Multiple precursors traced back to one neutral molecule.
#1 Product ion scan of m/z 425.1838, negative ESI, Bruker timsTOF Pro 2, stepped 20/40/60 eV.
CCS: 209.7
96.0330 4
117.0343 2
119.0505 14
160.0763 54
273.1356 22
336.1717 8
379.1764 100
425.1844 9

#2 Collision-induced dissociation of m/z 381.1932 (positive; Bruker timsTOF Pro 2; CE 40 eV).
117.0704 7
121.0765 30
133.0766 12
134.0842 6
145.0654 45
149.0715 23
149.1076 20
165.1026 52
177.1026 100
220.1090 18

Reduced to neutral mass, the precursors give 380.1856 from 425.1838 as [M+HCOO]-, 380.1859 from 381.1932 as [M+H]+.
- Which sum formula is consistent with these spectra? C21H24N4O3
- Fragment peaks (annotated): from the [M+HCOO]- precursor, 379.1764 C21H23N4O3-; 336.1717 C20H22N3O2-; 160.0763 C10H10NO-; 119.0505 C8H7O-
- Enter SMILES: CC(NC(=O)NCc1cccnc1N1CCOCC1)c1cc2ccccc2o1
- Substance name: 3-[1-(1-benzofuran-2-yl)ethyl]-1-{[2-(morpholin-4-yl)pyridin-3-yl]methyl}urea
